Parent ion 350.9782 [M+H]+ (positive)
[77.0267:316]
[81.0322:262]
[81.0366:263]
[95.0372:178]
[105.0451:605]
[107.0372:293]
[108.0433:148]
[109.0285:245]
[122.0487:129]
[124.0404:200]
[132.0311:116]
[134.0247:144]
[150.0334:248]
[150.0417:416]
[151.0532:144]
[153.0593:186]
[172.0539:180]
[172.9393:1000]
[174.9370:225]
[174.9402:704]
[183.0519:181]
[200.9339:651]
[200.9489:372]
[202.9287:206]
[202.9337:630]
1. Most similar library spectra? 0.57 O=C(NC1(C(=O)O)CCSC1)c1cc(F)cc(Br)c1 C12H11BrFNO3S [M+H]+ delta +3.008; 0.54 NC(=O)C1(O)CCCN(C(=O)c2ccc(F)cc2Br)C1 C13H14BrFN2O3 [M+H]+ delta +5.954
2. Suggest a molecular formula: C14H8BrFN2O3
3. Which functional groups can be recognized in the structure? amide; benzene ring; aryl fluoride; aryl bromide
4. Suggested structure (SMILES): O=C(Nc1ccc2oc(=O)[nH]c2c1)c1cc(F)cc(Br)c1
5. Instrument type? Bruker timsTOF Pro 2
6. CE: 60 eV
7. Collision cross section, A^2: 181.4
